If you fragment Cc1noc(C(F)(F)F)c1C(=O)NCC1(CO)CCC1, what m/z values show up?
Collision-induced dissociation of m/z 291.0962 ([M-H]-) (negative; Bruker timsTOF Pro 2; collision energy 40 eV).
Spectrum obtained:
'68.9949': 18 [CF3-]
'83.0494': 100 [C5H7O-]
'106.9995': 7 [C3F3N-]
'108.9888': 3
'134.9940': 13 [C4F3NO-]
'140.0706': 5 [C7H10NO2-]
'150.0169': 78 [C5H3F3NO-]
Collision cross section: 167.4
